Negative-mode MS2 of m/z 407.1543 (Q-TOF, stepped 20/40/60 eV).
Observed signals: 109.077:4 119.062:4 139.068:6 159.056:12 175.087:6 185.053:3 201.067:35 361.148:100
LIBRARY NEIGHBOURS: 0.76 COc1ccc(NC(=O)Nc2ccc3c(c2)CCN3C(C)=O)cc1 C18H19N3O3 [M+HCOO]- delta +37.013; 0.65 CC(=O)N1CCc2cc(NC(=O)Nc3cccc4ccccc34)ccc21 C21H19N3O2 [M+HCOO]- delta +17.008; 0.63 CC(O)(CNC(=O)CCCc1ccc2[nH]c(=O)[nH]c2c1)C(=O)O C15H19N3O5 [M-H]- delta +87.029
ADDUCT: [M+HCOO]-
CANDIDATE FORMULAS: C18H20F2N4O2 (+1.8 ppm), C10H27FN6O3S2 (-2.5 ppm), C19H29Cl2FO (-5.1 ppm), C14H16F2N10 (+9.3 ppm); 80 CHNOPSFCl formulas within 10 ppm
FORMULA: C18H20F2N4O2
FRAGMENTS: 361.148 C18H19F2N4O2-, 201.067 C11H9N2O2-, 175.087 C10H11N2O-, 159.056 C9H7N2O-, 139.068 C7H8FN2-
NEUTRAL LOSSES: CH2O2 (formic acid from the adduct) to 361.148
GROUPS: amide; lactam; benzene ring; pyrazole
SMILES: n1c(C)c(CC(=O)Nc2ccc3c(c2)CCCC(=O)N3)c(C)n1C(F)F
NAME: 2-[1-(difluoromethyl)-3,5-dimethyl-1H-pyrazol-4-yl]-N-(2-oxo-2,3,4,5-tetrahydro-1H-1-benzazepin-7-yl)acetamide
